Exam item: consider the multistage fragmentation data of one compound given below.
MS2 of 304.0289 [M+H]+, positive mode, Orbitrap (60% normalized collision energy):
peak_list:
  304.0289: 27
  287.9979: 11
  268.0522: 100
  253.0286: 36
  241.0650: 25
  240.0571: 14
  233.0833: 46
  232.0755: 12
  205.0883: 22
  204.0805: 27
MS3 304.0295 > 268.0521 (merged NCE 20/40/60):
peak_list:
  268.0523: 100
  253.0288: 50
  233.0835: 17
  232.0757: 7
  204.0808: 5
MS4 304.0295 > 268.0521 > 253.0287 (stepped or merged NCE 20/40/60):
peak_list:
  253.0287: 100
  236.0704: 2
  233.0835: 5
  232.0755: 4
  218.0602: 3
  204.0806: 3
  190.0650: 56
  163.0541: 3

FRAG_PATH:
C16H12Cl2NO+ -(ClH)-> C16H11ClNO+ -(CH3)-> C15H8ClNO+
Q: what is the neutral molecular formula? C16H11Cl2NO
Identify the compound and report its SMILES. Cn1c(=O)c(-c2ccc(Cl)cc2)c(Cl)c2ccccc21
